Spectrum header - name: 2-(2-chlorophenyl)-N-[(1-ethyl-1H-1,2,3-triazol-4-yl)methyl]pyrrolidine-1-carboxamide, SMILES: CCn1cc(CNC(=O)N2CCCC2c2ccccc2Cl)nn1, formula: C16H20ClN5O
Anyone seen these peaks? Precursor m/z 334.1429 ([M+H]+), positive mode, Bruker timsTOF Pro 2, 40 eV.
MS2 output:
125.016,17 (C7H6Cl+);129.071,28 (C10H9+);130.078,47 (C10H10+);153.078,5 (C6H9N4O+);165.047,100 (C10H10Cl+);180.058,16 (C10H11ClN+);182.074,10 (C10H13ClN+);208.053,7 (C11H11ClNO+)
